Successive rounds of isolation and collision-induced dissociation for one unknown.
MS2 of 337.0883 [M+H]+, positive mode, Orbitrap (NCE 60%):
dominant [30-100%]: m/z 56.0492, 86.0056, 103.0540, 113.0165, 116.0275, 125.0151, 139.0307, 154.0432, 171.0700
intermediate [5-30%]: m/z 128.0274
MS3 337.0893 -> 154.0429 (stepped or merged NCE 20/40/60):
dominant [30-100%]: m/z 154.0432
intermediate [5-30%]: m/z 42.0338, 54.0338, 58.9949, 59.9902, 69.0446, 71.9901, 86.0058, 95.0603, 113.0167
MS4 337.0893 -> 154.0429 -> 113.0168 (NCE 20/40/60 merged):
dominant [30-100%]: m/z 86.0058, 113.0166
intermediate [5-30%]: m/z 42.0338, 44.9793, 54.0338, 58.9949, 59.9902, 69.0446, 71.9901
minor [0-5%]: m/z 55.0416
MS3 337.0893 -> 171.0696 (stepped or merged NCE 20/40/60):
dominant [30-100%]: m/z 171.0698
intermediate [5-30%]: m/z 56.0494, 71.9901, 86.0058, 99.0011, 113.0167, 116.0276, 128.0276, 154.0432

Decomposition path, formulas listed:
C15H18ClN4OS+ -(C9H10ClNO)-> C6H8N3S+ -(C2H3N)-> C4H5N2S+
C15H18ClN4OS+ -(C9H7ClO)-> C6H11N4S+
formula	C15H17ClN4OS
smiles	Cc1nnc(N2CC(NC(=O)CCc3cccc(Cl)c3)C2)s1
